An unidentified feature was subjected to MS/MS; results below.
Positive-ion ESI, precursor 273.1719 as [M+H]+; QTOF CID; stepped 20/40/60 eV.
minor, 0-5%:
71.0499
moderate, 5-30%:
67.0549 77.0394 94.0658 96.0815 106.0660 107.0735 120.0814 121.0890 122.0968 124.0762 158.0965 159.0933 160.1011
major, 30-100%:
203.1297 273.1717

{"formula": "C15H20N4O", "smiles": "c1(C)cccc(C)c1NCc1cn(C2CCOC2)nn1"}
